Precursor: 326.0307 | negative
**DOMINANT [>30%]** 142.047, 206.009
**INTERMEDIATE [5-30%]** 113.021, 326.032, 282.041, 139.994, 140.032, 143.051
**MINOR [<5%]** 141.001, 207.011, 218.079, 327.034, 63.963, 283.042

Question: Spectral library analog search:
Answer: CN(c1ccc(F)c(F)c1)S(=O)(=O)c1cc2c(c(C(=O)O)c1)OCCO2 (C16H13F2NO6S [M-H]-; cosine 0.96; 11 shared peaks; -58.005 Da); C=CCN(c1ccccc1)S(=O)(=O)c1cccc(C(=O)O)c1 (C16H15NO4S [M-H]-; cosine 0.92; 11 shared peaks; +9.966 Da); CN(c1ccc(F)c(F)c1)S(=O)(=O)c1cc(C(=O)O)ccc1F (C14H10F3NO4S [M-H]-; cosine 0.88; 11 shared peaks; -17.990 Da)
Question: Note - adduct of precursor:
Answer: [M-H]-
Question: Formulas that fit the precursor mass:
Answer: C14H11F2NO4S (+0.9 ppm), C9H15ClN3O6P (-2.2 ppm), C17H13NO2S2 (-2.4 ppm), C14H15Cl2N3S (+4.9 ppm), C10H11F2NO9 (-6.8 ppm); 83 CHNOPSFCl formulas within 10 ppm
Question: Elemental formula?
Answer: C14H11F2NO4S
Question: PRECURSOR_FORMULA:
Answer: C14H10F2NO4S-
Question: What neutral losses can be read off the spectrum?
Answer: CO2 (carbon dioxide) to 282.041
Question: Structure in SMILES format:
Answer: CN(c1ccc(F)c(F)c1)S(=O)(=O)c1cccc(C(=O)O)c1
Question: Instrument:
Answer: Bruker timsTOF Pro 2
Question: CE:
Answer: 20/40/60 eV combined
Question: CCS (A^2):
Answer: 169.5
